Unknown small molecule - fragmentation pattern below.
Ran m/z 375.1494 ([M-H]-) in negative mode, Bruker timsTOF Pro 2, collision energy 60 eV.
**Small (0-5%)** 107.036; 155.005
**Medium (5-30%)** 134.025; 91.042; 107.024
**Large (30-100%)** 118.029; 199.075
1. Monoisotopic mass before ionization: 376.1569
2. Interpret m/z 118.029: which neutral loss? C11H19N3O2S
3. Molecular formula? C18H24N4O3S
4. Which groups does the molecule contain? amide, sulfonamide, benzene ring, pyrazole
5. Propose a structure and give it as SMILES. CN(C1CCCCC1)S(=O)(=O)c1ccc(NC(=O)Cn2cccn2)cc1
